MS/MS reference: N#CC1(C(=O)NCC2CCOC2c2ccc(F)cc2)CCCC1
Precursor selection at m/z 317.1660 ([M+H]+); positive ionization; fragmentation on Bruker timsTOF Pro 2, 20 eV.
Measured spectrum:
INTENSE (30-100%)	161.077 [C11H10F+]
MODERATE (5-30%)	94.065 [C6H8N+]	122.061	135.061 [C9H8F+]	139.087	146.053 [C10H7F+]	151.087	179.087 [C11H12FO+]
FAINT (0-5%)	108.081 [C7H10N+]	109.045 [C7H6F+]	133.045 [C9H6F+]	149.077 [C10H10F+]
